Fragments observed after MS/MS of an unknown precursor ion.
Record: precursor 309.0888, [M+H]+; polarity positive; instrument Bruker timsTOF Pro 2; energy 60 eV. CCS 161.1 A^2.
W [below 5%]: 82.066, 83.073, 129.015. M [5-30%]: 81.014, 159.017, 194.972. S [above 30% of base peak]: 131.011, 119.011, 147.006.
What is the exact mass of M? 308.0806. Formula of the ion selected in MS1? C12H16F3N2O2S+. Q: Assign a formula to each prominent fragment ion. 194.972 C6H2F3O2S+, 131.011 C6H2F3+, 82.066 C5H8N+. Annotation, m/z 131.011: C6H2F3+. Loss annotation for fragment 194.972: C6H14N2. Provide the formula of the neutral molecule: C12H15F3N2O2S. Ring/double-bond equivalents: 5. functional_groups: secondary amine; sulfonamide; benzene ring; piperidine; aryl fluoride. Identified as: N-methyl-1-(2,4,5-trifluorobenzenesulfonyl)piperidin-4-amine. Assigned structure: CNC1CCN(S(=O)(=O)c2cc(F)c(F)cc2F)CC1.
